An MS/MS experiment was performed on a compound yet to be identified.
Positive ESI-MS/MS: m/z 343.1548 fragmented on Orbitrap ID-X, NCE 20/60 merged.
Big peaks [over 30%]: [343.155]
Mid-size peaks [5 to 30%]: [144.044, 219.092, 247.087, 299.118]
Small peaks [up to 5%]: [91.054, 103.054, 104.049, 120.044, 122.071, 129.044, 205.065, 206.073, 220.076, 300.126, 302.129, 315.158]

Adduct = [M+H]+
Neutral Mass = 342.1481
Precursor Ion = C21H19N4O+
Fragments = 247.087 C16H11N2O+, 219.092 C15H11N2+
Formula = C21H18N4O
Rdbe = 15
Groups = phenol; benzene ring; pyrazole; pyrimidine
Smiles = n1c(C)cc(C)n1-c1nc(-c2ccccc2)cc(-c2ccccc2O)n1
Name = 2-[2-(3,5-dimethyl-1H-pyrazol-1-yl)-6-phenyl-4-pyrimidinyl]phenol
